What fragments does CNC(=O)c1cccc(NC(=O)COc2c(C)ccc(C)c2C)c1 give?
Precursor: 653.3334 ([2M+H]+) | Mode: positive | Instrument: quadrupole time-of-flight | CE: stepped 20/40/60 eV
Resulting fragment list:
119.0855[10] = C9H11+
149.0963[27] = C10H13O+
163.0867[13] = C9H11N2O+
191.0811[11] = C10H11N2O2+
192.0909[5] = C10H12N2O2+
296.1283[15] = C18H18NO3+
327.1703[100] = C19H23N2O3+
CCS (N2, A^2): 263.3
